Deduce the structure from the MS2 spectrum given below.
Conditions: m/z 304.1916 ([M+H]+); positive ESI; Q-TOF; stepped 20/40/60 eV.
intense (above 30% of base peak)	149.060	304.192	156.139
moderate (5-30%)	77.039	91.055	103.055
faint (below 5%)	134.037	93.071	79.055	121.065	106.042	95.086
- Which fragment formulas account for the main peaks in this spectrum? 156.139 C9H18NO+; 149.060 C9H9O2+; 103.055 C8H7+; 91.055 C7H7+; 77.039 C6H5+
- From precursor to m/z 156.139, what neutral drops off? C9H8O2
- Formula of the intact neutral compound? C18H25NO3
- Functional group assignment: amide; phenol; benzene ring; pyrrolidine
- Predicted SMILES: CCc1ccc(C(=O)N2CCC(C3CCOCC3)C2)c(O)c1
